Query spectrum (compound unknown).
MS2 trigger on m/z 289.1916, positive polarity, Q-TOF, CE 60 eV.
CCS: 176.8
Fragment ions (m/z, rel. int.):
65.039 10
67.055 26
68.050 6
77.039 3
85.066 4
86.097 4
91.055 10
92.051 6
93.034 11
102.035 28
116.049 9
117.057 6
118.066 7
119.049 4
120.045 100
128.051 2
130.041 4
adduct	[M+H]+
formula	C17H24N2O2
smiles	CC(C)N(CCOc1ccc(C#N)cc1)C1CCOCC1
name	4-{2-[(oxan-4-yl)(propan-2-yl)amino]ethoxy}benzonitrile
